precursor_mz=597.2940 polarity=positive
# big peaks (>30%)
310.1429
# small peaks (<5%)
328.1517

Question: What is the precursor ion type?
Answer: [2M+Na]+
Question: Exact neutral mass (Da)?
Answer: 287.1521
Question: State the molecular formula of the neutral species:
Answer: C17H21NO3
Question: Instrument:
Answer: Bruker timsTOF Pro 2
Question: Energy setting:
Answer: 20 eV
Question: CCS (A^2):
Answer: 250.1
